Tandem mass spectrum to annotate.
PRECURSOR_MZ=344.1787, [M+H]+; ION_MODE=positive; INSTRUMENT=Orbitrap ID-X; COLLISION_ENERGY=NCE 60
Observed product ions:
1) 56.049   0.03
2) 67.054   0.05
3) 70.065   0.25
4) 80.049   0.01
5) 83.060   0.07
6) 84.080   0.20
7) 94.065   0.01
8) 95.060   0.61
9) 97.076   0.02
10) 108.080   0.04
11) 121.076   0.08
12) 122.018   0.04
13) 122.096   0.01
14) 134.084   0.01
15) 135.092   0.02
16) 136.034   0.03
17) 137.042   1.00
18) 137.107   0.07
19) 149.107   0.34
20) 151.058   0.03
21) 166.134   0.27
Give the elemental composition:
C19H25N3OS
Enter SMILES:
CSc1ccc(CCC(=O)N2CCCC(c3cnn(C)c3)C2)cc1
